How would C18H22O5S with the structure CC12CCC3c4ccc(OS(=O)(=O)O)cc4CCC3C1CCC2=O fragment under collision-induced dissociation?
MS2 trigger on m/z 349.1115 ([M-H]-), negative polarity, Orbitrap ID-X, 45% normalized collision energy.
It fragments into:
79.9572 (24)
80.9650 (7)
269.1535 (100)
349.1097 (19)
